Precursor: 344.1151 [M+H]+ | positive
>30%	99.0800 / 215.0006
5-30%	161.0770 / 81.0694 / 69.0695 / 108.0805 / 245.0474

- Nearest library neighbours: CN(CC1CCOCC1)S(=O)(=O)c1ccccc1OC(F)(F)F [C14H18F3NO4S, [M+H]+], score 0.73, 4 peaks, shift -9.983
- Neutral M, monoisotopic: 343.1090
- Possible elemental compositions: C10H22ClN5O4S (-0.8 ppm), C15H21NO6S (-3.3 ppm), C11H17F4N5OS (-3.4 ppm), C13H20F3NO4S (+3.8 ppm), C13H15F2N5O4 (-4.0 ppm); 34 CHNOPSFCl formulas within 5 ppm
- what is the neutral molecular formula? C15H21NO6S
- MS2 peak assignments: 215.0006 C8H7O5S+, 99.0800 C6H11O+, 81.0694 C6H9+
- Annotated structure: CN(CC1CCOCC1)S(=O)(=O)c1ccc(OCC(=O)O)cc1
- Instrument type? Orbitrap ID-X
- Collision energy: NCE 30%
